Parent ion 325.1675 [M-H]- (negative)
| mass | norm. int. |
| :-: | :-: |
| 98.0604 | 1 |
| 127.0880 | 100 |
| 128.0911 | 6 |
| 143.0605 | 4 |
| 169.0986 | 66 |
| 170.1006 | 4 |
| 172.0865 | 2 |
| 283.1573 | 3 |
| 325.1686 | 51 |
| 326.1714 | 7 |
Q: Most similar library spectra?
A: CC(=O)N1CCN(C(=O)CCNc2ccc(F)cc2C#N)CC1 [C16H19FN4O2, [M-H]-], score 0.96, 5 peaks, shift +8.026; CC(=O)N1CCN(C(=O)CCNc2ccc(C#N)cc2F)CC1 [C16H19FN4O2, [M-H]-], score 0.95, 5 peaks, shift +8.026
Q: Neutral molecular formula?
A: C18H22N4O2
Q: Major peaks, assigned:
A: 169.0986 C8H13N2O2-, 143.0605 C9H7N2-, 127.0880 C6H11N2O-
Q: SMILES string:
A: C(=O)(NCc1ncc(-c2ccccc2)[nH]1)C1CCCN(C(C)=O)C1
Q: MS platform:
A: Bruker timsTOF Pro 2
Q: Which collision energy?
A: 20/40/60 eV combined
Q: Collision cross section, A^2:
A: 187.3
